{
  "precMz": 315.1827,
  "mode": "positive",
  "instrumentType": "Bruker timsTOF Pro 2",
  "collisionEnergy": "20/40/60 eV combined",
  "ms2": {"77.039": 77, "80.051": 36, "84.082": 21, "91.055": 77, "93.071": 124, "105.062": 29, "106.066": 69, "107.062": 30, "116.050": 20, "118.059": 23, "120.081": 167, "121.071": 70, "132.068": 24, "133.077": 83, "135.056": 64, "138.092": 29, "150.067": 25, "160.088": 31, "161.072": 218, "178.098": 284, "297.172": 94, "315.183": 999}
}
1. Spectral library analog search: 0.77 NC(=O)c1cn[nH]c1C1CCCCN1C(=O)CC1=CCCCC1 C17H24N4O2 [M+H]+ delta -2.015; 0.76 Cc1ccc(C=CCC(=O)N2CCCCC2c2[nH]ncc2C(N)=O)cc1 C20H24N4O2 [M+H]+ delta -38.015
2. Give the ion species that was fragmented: [M+H]+
3. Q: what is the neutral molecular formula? C17H22N4O2
4. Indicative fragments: 91.055 = benzyl/tropylium, 77.039 = phenyl
5. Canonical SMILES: O=C(NCc1ccccc1CO)c1cn[nH]c1C1CCCCN1
